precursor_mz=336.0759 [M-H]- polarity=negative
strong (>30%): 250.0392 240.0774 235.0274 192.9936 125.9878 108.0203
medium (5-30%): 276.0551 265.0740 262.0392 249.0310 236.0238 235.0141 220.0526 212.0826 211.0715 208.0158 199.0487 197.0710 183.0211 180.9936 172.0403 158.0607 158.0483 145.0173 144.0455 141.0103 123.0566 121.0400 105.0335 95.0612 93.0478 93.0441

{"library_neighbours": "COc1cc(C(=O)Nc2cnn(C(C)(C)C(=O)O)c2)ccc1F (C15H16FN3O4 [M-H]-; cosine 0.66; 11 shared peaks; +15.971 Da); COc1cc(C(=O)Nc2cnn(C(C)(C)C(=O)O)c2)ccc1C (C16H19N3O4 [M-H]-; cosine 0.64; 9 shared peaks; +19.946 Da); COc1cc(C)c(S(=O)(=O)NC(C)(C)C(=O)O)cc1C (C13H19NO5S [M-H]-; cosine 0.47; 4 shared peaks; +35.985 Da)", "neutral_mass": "337.0829", "candidate_formulas": "C15H16ClN3O4 (+0.7 ppm), C9H20FNO9S (-3.3 ppm), C13H21ClFN3S2 (-5.2 ppm), C13H12F5N3O2 (-5.3 ppm), C11H20N3O5PS (-8.8 ppm); 82 CHNOPSFCl formulas within 10 ppm", "formula": "C15H16ClN3O4", "fragments": "250.0392 C11H9ClN3O2-; 240.0774 C13H10N3O2-; 236.0238 C10H7ClN3O2-; 235.0274 C11H8ClN2O2-; 123.0566 C6H7N2O-; 108.0203 C4H2N3O-; 105.0335 C7H5O-; 95.0612 C5H7N2-", "smiles": "COc1cc(C(=O)Nc2cnn(C(C)(C)C(=O)O)c2)ccc1Cl", "instrument": "Bruker timsTOF Pro 2", "collision_energy": "40 eV", "ccs": "175.0"}
